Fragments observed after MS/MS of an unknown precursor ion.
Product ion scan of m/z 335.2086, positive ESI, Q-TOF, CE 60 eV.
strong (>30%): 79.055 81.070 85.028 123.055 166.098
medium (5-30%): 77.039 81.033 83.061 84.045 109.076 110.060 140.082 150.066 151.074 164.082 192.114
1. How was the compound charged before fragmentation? [M+H]+
2. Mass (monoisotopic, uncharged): 334.2005
3. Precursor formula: C17H27N4O3+
4. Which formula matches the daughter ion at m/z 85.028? C4H5O2+
5. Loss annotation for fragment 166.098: C9H15NO2
6. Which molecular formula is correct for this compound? C17H26N4O3
7. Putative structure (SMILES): COc1cc(C)nc(N2CCN(C(=O)CCC3CCCO3)CC2)n1
